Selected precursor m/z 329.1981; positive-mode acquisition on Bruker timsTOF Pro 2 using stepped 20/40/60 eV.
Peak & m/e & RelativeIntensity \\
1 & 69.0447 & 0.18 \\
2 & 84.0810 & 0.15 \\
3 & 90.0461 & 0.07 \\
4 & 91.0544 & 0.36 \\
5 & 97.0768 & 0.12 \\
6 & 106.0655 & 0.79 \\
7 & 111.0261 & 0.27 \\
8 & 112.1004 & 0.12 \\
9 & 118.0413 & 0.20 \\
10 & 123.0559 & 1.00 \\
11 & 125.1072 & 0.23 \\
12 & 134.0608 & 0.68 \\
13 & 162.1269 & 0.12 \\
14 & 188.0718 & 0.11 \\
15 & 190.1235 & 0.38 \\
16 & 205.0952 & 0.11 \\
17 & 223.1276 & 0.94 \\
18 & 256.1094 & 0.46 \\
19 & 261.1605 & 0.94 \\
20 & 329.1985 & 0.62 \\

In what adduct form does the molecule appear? [M+H]+
Neutral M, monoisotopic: 328.1899
Formula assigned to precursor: C18H25N4O2+
Fragment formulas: 261.1605 C15H21N2O2+, 123.0559 C6H7N2O+, 106.0655 C7H8N+
Label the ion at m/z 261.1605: C15H21N2O2+
Neutral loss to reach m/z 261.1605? C3H4N2
Which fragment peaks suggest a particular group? 91.0544 = benzyl/tropylium
Molecular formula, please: C18H24N4O2
How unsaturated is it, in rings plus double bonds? 9
Anyone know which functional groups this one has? amide, benzene ring, pyrazole
Structure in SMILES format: CCC(C)NC(=O)c1ccc(CNC(=O)CCn2cccn2)cc1
